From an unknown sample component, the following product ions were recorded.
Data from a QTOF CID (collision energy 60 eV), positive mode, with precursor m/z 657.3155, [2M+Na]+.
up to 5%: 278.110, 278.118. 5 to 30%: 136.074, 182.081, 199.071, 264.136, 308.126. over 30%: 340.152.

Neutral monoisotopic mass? 317.1627
Proposed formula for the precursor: C36H46N2NaO8+
What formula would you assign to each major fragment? 340.152 C18H23NNaO4+, 308.126 C17H19NNaO3+, 264.136 C16H19NNaO+, 182.081 C9H12NO3+, 136.074 C6H11NNaO+
Write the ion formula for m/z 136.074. C6H11NNaO+
Formula: C18H23NO4
Index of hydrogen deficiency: 8
Functional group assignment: carboxylic acid; amide; methoxy; benzene ring; pyrrolidine
Top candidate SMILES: c12ccc(CC(=O)N3CCCC3(COC)C(=O)O)cc1CCC2
Identify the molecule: 1-[2-(2,3-dihydro-1H-inden-5-yl)acetyl]-2-(methoxymethyl)pyrrolidine-2-carboxylic acid
